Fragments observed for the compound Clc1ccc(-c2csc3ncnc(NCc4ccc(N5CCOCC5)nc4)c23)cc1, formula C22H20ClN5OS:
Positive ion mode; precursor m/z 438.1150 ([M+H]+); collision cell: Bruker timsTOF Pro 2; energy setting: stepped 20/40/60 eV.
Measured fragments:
85.052 (0.032)  106.065 (0.069)  132.069 (0.077)[C8H8N2+]  133.076 (0.056)[C8H9N2+]  177.103 (1.000)[C10H13N2O+]  438.115 (0.267)[C22H21ClN5OS+]
Ion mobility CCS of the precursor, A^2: 211.5
